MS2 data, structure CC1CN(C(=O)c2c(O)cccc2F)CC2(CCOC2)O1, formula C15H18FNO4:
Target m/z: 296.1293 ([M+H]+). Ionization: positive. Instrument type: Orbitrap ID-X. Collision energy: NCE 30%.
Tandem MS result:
83.0490   100 C5H7O+, 158.1175   25 C8H16NO2+, 139.0190   24 C7H4FO2+,
88.0756   20 C4H10NO+, 55.0541   6 C4H7+, 70.0650   4 C4H8N+
